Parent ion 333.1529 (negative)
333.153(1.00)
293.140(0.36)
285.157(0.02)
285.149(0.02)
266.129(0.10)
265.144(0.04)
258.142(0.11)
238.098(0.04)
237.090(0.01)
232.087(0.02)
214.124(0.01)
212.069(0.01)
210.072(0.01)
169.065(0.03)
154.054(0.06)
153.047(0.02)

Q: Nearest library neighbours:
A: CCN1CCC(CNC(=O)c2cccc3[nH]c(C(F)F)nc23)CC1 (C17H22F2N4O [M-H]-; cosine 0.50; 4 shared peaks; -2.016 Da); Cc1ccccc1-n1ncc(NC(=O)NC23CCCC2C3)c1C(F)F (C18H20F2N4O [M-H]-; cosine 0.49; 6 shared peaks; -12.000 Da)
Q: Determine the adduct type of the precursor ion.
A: [M-H]-
Q: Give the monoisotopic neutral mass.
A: 334.1605
Q: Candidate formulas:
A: C17H20F2N4O (-1.0 ppm), C14H21F3N4O2 (-4.4 ppm), C16H28Cl2N2O (+6.9 ppm), C22H22O3 (+9.8 ppm); 41 CHNOPSFCl formulas within 10 ppm
Q: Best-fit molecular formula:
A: C17H20F2N4O
Q: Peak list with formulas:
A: 293.140 C17H17N4O-, 266.129 C16H16N3O-, 265.144 C16H17N4-, 238.098 C14H12N3O-, 154.054 C10H6N2-
Q: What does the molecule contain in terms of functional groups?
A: urea; benzene ring; piperidine; pyrazole
Q: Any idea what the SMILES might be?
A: Cc1ccccc1-n1ncc(NC(=O)N2CCCCC2)c1C(F)F
Q: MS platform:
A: Bruker timsTOF Pro 2
Q: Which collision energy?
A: stepped 20/40/60 eV
Q: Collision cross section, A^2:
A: 203.1
